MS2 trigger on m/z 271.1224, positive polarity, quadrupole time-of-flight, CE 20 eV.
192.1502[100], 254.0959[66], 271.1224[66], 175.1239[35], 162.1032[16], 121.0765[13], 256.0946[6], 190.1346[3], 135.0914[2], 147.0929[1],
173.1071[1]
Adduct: [M+H]+
Formula: C11H18N4O2S
Fragments: 254.0959 C11H16N3O2S+; 192.1502 C11H18N3+; 175.1239 C11H15N2+
Neutral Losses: H3N (ammonia) to 254.0959
Groups: sulfonamide; pyridine; piperidine
Smiles: Cc1cccc(N2CCC(NS(N)(=O)=O)CC2)n1
